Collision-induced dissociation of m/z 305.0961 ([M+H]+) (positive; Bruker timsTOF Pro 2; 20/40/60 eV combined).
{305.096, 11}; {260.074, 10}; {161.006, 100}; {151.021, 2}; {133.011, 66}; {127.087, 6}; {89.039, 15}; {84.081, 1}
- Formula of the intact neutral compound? C15H16N2O3S
- Can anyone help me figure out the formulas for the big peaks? 260.074 C14H14NO2S+; 161.006 C9H5OS+; 133.011 C8H5S+
- Which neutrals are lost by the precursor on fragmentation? CH3NO (formamide (or NH3 + CO)) to 260.074
- Which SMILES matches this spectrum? NC(=O)C1(O)CCCN(C(=O)c2cccc3ccsc23)C1
